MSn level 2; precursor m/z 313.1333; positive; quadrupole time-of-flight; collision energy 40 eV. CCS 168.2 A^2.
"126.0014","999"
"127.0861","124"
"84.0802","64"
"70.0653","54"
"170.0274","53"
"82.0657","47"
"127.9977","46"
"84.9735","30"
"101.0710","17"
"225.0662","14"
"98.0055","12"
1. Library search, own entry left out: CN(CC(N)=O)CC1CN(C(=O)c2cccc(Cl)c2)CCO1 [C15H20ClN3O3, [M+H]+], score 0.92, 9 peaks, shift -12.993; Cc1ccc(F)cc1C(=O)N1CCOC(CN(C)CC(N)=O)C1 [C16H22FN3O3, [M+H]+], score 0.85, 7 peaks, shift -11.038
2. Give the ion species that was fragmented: [M+H]+
3. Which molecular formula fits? C13H20N4O3S
4. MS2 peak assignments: 127.0861 C6H11N2O+; 126.0014 C5H4NOS+; 84.0802 C5H10N+
5. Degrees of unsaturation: 6
6. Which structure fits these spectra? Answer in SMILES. Cc1nscc1C(=O)N1CCOC(CN(C)CC(N)=O)C1
